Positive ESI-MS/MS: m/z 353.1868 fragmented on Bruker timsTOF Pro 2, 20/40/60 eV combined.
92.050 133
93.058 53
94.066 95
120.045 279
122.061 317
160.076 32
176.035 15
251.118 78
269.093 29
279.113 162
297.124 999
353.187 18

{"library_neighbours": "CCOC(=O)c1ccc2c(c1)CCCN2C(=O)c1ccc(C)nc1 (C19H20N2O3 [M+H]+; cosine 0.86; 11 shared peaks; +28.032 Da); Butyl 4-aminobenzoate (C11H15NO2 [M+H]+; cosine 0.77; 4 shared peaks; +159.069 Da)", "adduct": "[M+H]+", "neutral_mass": "352.1787", "candidate_formulas": "C16H27F3N2OS (-0.3 ppm), C21H24N2O3 (+2.4 ppm), C12H29N6O2PS (-4.3 ppm); 48 CHNOPSFCl formulas within 10 ppm", "formula": "C21H24N2O3", "fragments": "297.124 C17H17N2O3+, 122.061 C7H8NO+, 120.045 C7H6NO+", "groups": "ester, amide, benzene ring, pyridine", "name": "tert-butyl 1-(6-methylpyridine-3-carbonyl)-1,2,3,4-tetrahydroquinoline-6-carboxylate", "smiles": "Cc1ccc(C(=O)N2CCCc3cc(C(=O)OC(C)(C)C)ccc32)cn1"}
